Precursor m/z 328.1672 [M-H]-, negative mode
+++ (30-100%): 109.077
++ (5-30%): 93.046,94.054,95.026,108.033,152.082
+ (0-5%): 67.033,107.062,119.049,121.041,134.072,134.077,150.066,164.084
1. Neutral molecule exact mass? 329.1739
2. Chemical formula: C18H23N3O3
3. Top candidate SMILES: CCn1cc(C(=O)NCCc2ccc(C(=O)O)cc2)c(C(C)C)n1
4. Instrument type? Bruker timsTOF Pro 2
5. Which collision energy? 60 eV
6. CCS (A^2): 184.2
